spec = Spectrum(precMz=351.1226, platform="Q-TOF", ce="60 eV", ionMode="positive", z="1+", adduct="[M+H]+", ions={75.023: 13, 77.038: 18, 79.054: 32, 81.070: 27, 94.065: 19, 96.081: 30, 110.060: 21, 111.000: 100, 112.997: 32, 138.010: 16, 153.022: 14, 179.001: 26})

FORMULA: C16H19ClN4O3
SMILES: CNC(=O)CC1(O)CCCN(c2nc(-c3cccc(Cl)c3)no2)C1
